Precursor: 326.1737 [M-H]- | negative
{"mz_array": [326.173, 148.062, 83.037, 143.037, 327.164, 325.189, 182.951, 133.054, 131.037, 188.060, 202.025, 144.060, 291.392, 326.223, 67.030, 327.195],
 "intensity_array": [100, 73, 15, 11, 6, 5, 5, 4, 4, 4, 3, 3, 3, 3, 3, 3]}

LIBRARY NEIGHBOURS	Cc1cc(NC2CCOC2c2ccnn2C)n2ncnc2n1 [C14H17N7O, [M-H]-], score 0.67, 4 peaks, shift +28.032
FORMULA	C16H21N7O
PRECURSOR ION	C16H20N7O-
SMILES	n1c(C)cc(NC2CCOC2c2ccnn2C(C)C)n2ncnc12
INSTRUMENT	Bruker timsTOF Pro 2
COLLISION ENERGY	stepped 20/40/60 eV
CCS	186.7
